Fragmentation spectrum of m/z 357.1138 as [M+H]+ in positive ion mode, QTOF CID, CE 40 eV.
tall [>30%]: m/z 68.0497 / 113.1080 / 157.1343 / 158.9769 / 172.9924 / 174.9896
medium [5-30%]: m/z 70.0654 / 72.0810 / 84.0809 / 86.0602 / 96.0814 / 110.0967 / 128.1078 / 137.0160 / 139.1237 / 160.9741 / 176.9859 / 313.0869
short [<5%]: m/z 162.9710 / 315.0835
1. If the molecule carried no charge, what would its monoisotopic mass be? 356.1058
2. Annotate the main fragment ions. 172.9924 C8H7Cl2+; 157.1343 C8H17N2O+; 113.1080 C6H13N2+
3. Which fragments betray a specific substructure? 70.0654 = pyrrolinium (proline/pyrrolidine immonium)
4. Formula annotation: C17H22Cl2N2O2
5. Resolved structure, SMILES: O=C(CCc1ccc(Cl)cc1Cl)N1CC(O)C(N2CCCC2)C1
6. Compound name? 3-(2,4-dichlorophenyl)-1-{4'-hydroxy-[1,3'-bipyrrolidin]-1'-yl}propan-1-one
